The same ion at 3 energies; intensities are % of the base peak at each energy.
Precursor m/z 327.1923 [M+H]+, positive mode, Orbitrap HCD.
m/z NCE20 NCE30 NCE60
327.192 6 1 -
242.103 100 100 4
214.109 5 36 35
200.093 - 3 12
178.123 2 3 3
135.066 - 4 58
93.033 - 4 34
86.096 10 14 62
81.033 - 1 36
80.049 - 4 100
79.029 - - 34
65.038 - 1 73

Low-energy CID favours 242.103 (C12H12N5O+), whereas high-energy CID favours 80.049 (C5H6N+).
Product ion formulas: 242.103 C12H12N5O+, 214.109 C11H12N5+, 200.093 C10H10N5+, 135.066 C6H7N4+, 93.033 C6H5O+, 86.096 C5H12N+, 81.033 C5H5O+, 80.049 C5H6N+. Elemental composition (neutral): C17H22N6O. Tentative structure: Cc1nnc2ccc(NCC(c3ccco3)N3CCCCC3)nn12.
